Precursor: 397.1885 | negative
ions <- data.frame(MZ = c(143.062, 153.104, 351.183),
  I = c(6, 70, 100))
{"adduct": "[M+HCOO]-", "formula": "C20H24N4O2", "smiles": "C(=O)(CCc1cnn(-c2ccccc2)c1)N1CCCC1C(=O)NC1CC1", "name": "N-cyclopropyl-1-[3-(1-phenyl-1H-pyrazol-4-yl)propanoyl]pyrrolidine-2-carboxamide", "instrument": "Bruker timsTOF Pro 2", "collision_energy": "stepped 20/40/60 eV", "ccs": "195.5"}
